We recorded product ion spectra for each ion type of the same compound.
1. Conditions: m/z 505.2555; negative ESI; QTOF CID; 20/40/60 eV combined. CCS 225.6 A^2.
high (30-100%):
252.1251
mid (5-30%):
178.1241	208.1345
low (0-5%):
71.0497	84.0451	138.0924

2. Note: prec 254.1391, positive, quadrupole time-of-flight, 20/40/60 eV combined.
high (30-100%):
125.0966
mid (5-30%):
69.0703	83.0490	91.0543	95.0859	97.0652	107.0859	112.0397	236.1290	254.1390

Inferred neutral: 253.1314 from 505.2555 as [2M-H]-, 253.1318 from 254.1391 as [M+H]+
{"formula": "C13H19NO4", "fragments": "from the [2M-H]- precursor, 252.1251 C13H18NO4-, 208.1345 C12H18NO2-, 178.1241 C11H16NO-, 138.0924 C8H12NO-", "smiles": "O=C(NC1C2CCOC2C1(C)C)C1CC1C(=O)O"}
